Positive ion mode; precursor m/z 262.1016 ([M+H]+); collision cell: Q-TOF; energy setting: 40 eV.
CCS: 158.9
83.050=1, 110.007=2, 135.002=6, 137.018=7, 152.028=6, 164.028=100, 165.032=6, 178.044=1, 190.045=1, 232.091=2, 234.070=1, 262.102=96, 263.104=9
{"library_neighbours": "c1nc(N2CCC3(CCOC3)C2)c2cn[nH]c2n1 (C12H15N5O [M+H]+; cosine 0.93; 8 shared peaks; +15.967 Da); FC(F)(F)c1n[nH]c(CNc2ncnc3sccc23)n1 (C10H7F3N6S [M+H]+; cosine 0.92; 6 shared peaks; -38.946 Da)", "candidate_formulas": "C9H18ClF2NO3 (0.0 ppm), C5H17ClFN7S (+1.7 ppm), C13H15N3OS (+2.8 ppm); 23 CHNOPSFCl formulas within 10 ppm", "formula": "C13H15N3OS", "fragments": "164.028 C7H6N3S+; 152.028 C6H6N3S+; 137.018 C6H5N2S+; 135.002 C6H3N2S+", "rdbe": "8", "smiles": "c1nc(N2CCC3(CCOC3)C2)c2ccsc2n1"}
